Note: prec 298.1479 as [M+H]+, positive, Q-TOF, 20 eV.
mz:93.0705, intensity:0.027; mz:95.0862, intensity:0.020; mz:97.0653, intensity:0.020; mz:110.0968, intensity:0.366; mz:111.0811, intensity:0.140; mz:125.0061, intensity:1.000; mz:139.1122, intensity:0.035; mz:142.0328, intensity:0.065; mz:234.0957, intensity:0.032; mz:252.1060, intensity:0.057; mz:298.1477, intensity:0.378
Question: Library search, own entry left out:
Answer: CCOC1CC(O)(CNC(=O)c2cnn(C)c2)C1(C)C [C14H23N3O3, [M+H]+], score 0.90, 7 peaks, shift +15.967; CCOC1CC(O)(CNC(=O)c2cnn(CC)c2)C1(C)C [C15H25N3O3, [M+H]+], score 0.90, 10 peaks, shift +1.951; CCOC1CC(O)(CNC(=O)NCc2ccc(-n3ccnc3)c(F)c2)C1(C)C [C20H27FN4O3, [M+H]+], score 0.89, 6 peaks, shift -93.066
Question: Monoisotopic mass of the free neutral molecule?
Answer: 297.1399
Question: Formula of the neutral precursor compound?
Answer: C15H23NO3S
Question: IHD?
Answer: 5
Question: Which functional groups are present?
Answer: amide, alcohol, thiophene
Question: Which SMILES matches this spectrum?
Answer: CCOC1CC(CO)(NC(=O)c2cscc2C)C1(C)C
